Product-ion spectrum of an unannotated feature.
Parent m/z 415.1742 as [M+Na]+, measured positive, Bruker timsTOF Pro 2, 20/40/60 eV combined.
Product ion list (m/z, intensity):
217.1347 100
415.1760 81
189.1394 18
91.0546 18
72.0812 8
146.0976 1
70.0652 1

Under [M+Na]+, neutral M equals 415.1742 - 22.9892 = 392.1850 Da.
Note: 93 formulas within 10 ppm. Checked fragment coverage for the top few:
C22H24N4O3 +0.4 ppm, 100%
C20H26F2N4S +0.9 ppm, 100%
C12H22F2N10O3 +1.4 ppm, 100%
C15H24N10OS -1.4 ppm, 100%
Fragment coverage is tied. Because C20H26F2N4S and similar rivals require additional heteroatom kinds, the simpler C22H24N4O3 is chosen (+0.4 ppm; RDBE 13).
With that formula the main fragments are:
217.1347 C13H17N2O+, loss of C9H7N2NaO2
189.1394 C12H17N2+, loss of C10H7N2NaO3
91.0546 C7H7+, loss of C15H17N4NaO3; benzyl/tropylium
72.0812 C4H10N+, loss of C18H14N3NaO3
Possible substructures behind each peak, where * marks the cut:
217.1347 *CN(C)C1CCN(Cc2ccccc2)C1=O
91.0546 *Cc1ccccc1
The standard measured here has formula C22H24N4O3 and structure c1cccc(CN2CCC(N(C)Cc3noc(-c4ccc(OC)cc4)n3)C2=O)c1.
